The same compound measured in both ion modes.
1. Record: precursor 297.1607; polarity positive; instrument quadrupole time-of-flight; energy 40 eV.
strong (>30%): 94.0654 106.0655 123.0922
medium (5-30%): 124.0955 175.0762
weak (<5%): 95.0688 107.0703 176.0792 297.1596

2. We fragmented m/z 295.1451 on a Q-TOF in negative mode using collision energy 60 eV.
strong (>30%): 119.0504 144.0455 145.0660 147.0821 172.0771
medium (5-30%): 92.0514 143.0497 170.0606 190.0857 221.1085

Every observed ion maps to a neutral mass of 296.1534 from 297.1607 as [M+H]+; 296.1524 from 295.1451 as [M-H]-.
Elemental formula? C18H20N2O2. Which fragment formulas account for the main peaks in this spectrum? from the [M+H]+ precursor, 175.0762 C11H11O2+; 123.0922 C7H11N2+; 106.0655 C7H8N+; 94.0654 C6H8N+. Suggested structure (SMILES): Cc1cnccc1CNC(=O)c1ccc2c(c1O)CCCC2.
